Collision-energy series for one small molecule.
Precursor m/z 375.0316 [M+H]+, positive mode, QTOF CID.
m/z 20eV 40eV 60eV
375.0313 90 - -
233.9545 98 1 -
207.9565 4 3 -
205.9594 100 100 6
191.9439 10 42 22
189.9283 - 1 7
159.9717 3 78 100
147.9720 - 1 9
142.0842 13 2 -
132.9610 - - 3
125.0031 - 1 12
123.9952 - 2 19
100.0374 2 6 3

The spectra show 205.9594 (C7H6Cl2NS+) as the strongest signal at low energy, with 159.9717 (C6H4Cl2N+) taking its place at high energy.
Major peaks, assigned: 233.9545 C8H6Cl2NOS+; 205.9594 C7H6Cl2NS+; 191.9439 C6H4Cl2NS+; 159.9717 C6H4Cl2N+; 142.0842 C5H11F3N+; 123.9952 C6H3ClN+. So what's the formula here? C13H15Cl2F3N2OS. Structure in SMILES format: CC(C)N(CC(F)(F)F)C(=O)CSCc1ncc(Cl)cc1Cl.
